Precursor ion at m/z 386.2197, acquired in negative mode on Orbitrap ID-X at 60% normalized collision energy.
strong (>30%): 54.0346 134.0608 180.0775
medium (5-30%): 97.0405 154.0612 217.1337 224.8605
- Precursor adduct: [M-H]-
- What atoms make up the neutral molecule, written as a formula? C20H29N5O3
- Which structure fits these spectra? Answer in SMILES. C1CN(c2ccccc2OC)CCN1CCCNc1cc(=O)n(C)c(=O)n1C
- Any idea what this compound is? urapidil
